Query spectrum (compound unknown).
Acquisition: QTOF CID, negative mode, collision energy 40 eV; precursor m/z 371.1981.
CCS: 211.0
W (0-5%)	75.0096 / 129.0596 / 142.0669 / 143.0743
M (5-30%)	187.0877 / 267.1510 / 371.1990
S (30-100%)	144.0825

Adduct [M-H]- -> M = 371.1981 + 1.0073 = 372.2054 Da
Against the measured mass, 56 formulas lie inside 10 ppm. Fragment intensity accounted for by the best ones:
C14H28N8O2S -0.6 ppm, 100%
C21H28N2O4 +1.3 ppm, 100%
C15H29N6O3P +4.0 ppm, 100%
NOTE: C21H28N2O4 and C14H28N8O2S tie on coverage -> reporting C21H28N2O4 (+1.3 ppm, RDBE 9)
Fragment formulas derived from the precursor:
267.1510 C17H19N2O-, loss of C4H8O3
187.0877 C11H11N2O-, loss of C10H16O3
144.0825 C10H10N-, loss of C11H17NO4
143.0743 C10H9N-, loss of C11H18NO4
Substructure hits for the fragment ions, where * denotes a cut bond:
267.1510 *C1CCC(NC(=O)c2cc3c(C)c(C)ccc3[nH]2)CC1
187.0877 *NC(=O)c1cc2c(C)c(C)ccc2[nH]1
144.0825 *c1cc2c(C)c(C)ccc2[nH]1
143.0743 *c1cc2c(C)c(C)ccc2[nH]1
Record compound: ethyl 2-{[4-(4,5-dimethyl-1H-indole-2-amido)cyclohexyl]oxy}acetate [C21H28N2O4] CCOC(=O)COC1CCC(NC(=O)c2cc3c(C)c(C)ccc3[nH]2)CC1
